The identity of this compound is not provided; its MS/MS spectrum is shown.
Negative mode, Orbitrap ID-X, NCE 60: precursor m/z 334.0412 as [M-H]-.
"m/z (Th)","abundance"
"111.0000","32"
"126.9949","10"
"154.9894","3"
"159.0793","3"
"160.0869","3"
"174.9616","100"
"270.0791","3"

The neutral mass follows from [M-H]- as 334.0412 + 1.0073 = 335.0485 Da.
Mass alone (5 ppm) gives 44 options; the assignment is C15H14ClN3O2S, error -3.1 ppm, RDBE 10.
Main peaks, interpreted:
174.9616 C6H4ClO2S-, loss of C9H9N3
160.0869 C9H10N3-, loss of C6H3ClO2S
111.0000 C6H4Cl-, loss of C9H9N3O2S
Cleaved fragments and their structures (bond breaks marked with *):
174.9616 *S(=O)(=O)c1ccc(Cl)cc1
160.0869 *Nc1nc2cc(C)c(C)cc2[nH]1
111.0000 *c1ccc(Cl)cc1
Our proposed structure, Cc1cc2nc(NS(=O)(=O)c3ccc(Cl)cc3)[nH]c2cc1C, matches the formula C15H14ClN3O2S.
